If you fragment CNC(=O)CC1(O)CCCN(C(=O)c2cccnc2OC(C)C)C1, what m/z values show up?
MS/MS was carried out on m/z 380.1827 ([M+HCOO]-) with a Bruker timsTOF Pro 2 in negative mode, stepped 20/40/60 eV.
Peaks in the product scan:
133.0407 ... 12 [C7H5N2O-] / 145.0395 ... 6 [C8H5N2O-] / 149.0337 ... 2 [C7H5N2O2-] / 201.0670 ... 100 [C11H9N2O2-] / 261.1240 ... 53 [C14H17N2O3-] / 262.1229 ... 4 / 334.1769 ... 11 [C17H24N3O4-]
Collision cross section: 187.7
